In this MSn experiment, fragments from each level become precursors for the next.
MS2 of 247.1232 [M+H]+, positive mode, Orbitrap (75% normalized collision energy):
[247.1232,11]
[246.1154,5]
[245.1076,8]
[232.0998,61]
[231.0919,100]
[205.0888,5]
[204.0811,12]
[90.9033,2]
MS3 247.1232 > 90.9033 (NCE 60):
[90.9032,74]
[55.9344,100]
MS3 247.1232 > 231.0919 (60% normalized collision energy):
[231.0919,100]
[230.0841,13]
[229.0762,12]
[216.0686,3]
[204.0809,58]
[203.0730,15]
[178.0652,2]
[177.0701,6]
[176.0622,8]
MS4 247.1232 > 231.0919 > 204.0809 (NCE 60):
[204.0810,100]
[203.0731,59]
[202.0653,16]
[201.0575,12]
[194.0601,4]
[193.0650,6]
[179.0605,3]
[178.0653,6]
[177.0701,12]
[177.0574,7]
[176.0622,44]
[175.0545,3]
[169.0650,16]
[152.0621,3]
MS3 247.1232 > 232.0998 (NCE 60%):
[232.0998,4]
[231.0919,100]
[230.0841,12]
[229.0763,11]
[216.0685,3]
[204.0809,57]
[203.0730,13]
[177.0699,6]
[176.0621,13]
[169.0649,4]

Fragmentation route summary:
C17H15N2+ -(CH4)-> C16H11N2+ -(CHN)-> C15H10N+
C17H15N2+ -(CH3)-> C16H12N2+
Best-fit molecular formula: C17H14N2. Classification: Indoles and derivatives / Carbazoles. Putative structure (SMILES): Cc1c2ccncc2c(C)c2c1[nH]c1ccccc12. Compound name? ellipticine. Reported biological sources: Ochrosia elliptica, Neisosperma acuminatum, Strychnos dinklagei and others.
